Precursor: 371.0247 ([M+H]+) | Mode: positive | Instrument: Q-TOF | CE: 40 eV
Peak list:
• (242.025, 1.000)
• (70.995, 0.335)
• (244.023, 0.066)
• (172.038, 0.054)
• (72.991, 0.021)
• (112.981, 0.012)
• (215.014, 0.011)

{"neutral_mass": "370.0170", "precursor_ion": "C14H10F3N4OS2+", "fragments": "242.025 C11H7F3NS+", "formula": "C14H9F3N4OS2", "rdbe": "11", "groups": "amide; benzene ring; thiazole; trifluoromethyl", "smiles": "O=C(NCc1csc(-c2ccc(C(F)(F)F)cc2)n1)c1cnsn1"}
